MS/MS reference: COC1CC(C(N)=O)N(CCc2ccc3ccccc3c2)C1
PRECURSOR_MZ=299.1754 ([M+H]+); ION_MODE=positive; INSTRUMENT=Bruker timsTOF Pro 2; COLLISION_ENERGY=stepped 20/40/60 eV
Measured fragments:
155.0860 100 C12H11+
254.1547 68 C17H20NO+
153.0703 22 C12H9+
299.1762 20 C18H23N2O2+
154.0773 13 C12H10+
129.0702 10 C10H9+
127.0546 9 C10H7+
115.0545 9
128.0619 7 C10H8+
222.1280 5 C16H16N+
152.0624 3 C12H8+
100.0759 3 C5H10NO+
CCS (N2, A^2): 169.0
